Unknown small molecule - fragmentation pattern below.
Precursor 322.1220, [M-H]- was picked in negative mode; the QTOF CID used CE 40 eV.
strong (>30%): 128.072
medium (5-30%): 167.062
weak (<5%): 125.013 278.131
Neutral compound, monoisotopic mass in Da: 323.1288. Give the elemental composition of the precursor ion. C17H21ClNO3-. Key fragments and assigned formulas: 278.131 C16H21ClNO-; 167.062 C10H12Cl-; 128.072 C6H10NO2-. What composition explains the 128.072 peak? C6H10NO2-. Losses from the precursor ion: CO2 (carbon dioxide) to 278.131. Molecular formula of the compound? C17H22ClNO3. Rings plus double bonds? 7. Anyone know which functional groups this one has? carboxylic acid; amide; benzene ring; piperidine; aryl chloride. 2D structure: CC(C)C(C(=O)N1CCC(C(=O)O)CC1)c1cccc(Cl)c1. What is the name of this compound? 1-[2-(3-chlorophenyl)-3-methylbutanoyl]piperidine-4-carboxylic acid.
